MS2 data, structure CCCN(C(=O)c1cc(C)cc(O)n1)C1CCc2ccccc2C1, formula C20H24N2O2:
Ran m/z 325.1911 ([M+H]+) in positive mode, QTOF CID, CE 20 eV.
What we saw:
mz,intensity
195.1136,999
131.0860,578
177.1027,85
135.0558,54
136.0398,50
325.1923,22
